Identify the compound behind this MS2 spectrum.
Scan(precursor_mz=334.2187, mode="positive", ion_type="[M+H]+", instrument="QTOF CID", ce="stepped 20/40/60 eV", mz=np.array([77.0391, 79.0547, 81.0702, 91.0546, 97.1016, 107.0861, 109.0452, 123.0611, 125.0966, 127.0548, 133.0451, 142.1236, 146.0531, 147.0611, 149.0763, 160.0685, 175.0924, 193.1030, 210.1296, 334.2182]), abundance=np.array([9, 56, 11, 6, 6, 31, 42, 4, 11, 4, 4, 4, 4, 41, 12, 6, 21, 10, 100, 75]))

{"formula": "C20H28FNO2", "name": "3-cyclopentyl-N-{[4-(3-fluorophenyl)oxan-4-yl]methyl}propanamide", "smiles": "O=C(CCC1CCCC1)NCC1(c2cccc(F)c2)CCOCC1"}
